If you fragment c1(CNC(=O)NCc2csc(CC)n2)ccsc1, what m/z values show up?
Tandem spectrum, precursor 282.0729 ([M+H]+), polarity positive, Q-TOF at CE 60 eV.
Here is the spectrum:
70.9955 40
97.0109 100
126.0373 48
134.0199 3
